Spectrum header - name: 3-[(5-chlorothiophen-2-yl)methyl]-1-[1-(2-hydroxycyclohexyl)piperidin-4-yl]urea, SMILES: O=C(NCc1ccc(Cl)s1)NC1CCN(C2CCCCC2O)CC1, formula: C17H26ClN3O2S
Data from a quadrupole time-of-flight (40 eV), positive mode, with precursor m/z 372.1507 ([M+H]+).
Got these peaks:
Major (over 30%): 182.154, 207.149, 225.160
Moderate (5 to 30%): 81.071, 84.081, 112.113, 128.107, 130.972, 199.181, 372.147
Minor (up to 5%): 164.143, 354.144
CCS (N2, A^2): 187.0
